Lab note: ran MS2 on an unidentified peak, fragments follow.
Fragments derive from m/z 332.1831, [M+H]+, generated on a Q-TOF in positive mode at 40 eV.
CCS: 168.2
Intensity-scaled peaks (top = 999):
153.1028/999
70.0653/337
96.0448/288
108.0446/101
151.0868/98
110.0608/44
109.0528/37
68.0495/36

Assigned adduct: [M+H]+. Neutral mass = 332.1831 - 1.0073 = 331.1758 Da.
31 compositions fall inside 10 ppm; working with C15H21N7O2 (+0.5 ppm; RDBE 9).
What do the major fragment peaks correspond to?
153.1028 C8H13N2O+, loss of C7H9N5O
151.0868 C8H11N2O+, loss of C7H11N5O
108.0446 C6H6NO+, loss of C9H16N6O
96.0448 C5H6NO+, loss of C10H16N6O
70.0653 C4H8N+, loss of C11H14N6O2; pyrrolinium (proline/pyrrolidine immonium)
ID: CN(C)Cc1cc(OC2CCN(C(=O)Cn3cnnn3)C2)ccn1  FORMULA: C15H21N7O2
